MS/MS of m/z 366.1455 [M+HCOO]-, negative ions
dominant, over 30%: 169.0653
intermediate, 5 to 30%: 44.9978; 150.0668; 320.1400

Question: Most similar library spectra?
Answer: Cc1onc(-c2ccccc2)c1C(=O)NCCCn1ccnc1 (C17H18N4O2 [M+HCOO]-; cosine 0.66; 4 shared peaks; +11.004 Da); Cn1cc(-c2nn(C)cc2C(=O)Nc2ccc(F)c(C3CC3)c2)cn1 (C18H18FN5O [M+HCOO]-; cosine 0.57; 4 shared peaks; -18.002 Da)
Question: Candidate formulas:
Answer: C19H19N3O2 (-1.3 ppm), C14H19F4N3O (+2.7 ppm), C14H22F3N3S (-4.2 ppm), C12H24FN5S2 (+4.9 ppm); 18 CHNOPSFCl formulas within 5 ppm
Question: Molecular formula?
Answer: C19H19N3O2
Question: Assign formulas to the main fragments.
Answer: 320.1400 C19H18N3O2-; 169.0653 C12H9O-; 150.0668 C7H8N3O-
Question: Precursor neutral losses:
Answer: CH2O2 (formic acid from the adduct) to 320.1400
Question: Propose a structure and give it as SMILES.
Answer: Cc1cc(C(=O)NCCOc2ccccc2-c2ccccc2)n[nH]1
Question: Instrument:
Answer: Orbitrap ID-X
Question: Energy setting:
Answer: NCE 15/20/60 merged
